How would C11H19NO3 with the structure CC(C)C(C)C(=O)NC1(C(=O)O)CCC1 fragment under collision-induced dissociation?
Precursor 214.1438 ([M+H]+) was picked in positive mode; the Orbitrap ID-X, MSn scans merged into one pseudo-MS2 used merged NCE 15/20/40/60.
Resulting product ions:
#Peak m/z, Height
214.1439, 103
168.1382, 41
116.0703, 598
99.0801, 63
71.0852, 1000
70.0650, 870
56.0494, 40
53.0385, 91
43.0541, 297
42.0338, 218
41.0384, 192
